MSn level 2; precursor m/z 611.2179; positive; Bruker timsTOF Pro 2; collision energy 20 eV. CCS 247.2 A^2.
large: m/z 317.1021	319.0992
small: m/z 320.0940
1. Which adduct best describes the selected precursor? [2M+Na]+
2. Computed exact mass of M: 294.1135
3. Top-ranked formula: C15H19ClN2O2
4. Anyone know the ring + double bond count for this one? 7
